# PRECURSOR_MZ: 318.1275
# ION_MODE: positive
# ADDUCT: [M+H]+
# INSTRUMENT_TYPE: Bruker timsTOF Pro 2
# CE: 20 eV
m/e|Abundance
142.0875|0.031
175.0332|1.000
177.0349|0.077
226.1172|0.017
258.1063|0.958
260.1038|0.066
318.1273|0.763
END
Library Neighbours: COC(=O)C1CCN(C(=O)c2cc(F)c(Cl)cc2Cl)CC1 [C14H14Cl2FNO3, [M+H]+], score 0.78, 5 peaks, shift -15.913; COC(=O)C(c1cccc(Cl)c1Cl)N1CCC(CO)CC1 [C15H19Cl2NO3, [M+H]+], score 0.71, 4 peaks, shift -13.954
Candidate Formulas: C16H19N3O2S (+1.3 ppm), C8H23N5O4S2 (+3.4 ppm), C15H24ClNO2S (-4.4 ppm), C10H21F2N3O4S (-5.9 ppm), C16H16FN3O3 (+8.4 ppm); 47 CHNOPSFCl formulas within 10 ppm
Formula: C16H19N3O2S
Precursor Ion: C16H20N3O2S+
Fragments: 258.1063 C14H16N3S+, 175.0332 C9H7N2S+, 142.0875 C7H12NO2+
Smiles: COC(=O)C1CCCCN1Cc1csc(-c2ccccn2)n1
